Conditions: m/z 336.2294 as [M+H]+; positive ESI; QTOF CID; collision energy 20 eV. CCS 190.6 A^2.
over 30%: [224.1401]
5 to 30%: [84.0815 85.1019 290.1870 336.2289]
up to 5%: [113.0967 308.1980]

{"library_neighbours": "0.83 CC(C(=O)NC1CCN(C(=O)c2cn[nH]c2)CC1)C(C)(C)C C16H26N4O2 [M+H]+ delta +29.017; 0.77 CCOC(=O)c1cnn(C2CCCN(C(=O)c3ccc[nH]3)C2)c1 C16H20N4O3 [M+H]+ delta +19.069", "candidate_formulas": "C17H34ClNO3 (-1.8 ppm), C18H29N3O3 (+3.7 ppm), C13H30ClN7O (+6.2 ppm); 16 CHNOPSFCl formulas within 10 ppm", "formula": "C18H29N3O3", "smiles": "O(CC)C(=O)c1cnn(C2CCN(C(=O)C(C)C(C)(C)C)CC2)c1"}
